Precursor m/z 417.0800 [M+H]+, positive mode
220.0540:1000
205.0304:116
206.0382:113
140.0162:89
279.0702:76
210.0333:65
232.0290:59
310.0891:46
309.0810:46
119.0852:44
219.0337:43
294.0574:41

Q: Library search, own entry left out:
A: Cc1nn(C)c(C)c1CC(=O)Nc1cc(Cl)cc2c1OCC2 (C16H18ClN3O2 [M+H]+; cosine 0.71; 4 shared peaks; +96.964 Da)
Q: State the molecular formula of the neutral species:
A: C17H16N6O3S2
Q: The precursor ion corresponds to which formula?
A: C17H17N6O3S2+
Q: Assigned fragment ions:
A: 279.0702 C15H11N4S+; 206.0382 C9H8N3OS+; 140.0162 C6H6NOS+
Q: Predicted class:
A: Organic nitrogen compounds > Organonitrogen compounds > Amines
Q: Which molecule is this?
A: XMU-MP-1
Q: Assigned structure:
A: CN1C(=O)c2sccc2N(C)c2nc(Nc3ccc(S(N)(=O)=O)cc3)ncc21
Q: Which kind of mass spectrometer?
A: Orbitrap ID-X
Q: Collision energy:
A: 60% (normalized)
